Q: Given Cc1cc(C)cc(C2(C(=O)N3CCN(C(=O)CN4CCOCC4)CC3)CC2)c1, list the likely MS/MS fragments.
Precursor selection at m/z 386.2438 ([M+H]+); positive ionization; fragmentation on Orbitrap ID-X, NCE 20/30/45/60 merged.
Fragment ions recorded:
56.049:6[C3H6N+] 70.065:7[C4H8N+] 72.080:3[C4H10N+] 100.075:100[C5H10NO+] 105.070:3[C8H9+] 130.077:3[C10H10+] 145.101:21[C11H13+] 386.244:28[C22H32N3O3+]
